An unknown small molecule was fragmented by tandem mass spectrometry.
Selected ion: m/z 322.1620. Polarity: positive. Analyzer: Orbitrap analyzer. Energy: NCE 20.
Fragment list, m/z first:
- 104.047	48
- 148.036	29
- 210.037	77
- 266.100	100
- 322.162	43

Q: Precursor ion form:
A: [M+Na]+
Q: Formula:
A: C15H25NO5
Q: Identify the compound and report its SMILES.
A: CC(C)(C)OC(=O)NC1(C(=O)OC(C)(C)C)C=CC(O)C1
Q: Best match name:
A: tert-Butyl (1S,4R)-1-((tert-butoxycarbonyl)amino)-4-hydroxycyclopent-2-ene-1-carboxylate
